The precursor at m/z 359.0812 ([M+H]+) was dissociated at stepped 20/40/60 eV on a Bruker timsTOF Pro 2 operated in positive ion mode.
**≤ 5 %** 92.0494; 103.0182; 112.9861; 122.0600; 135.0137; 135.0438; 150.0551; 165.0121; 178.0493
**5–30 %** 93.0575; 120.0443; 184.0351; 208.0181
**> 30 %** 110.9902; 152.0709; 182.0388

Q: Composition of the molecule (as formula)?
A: C16H14N4O4S
Q: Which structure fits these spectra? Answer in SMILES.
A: COC(=O)c1ccc(NC(=O)NCc2noc(-c3cccs3)n2)cc1
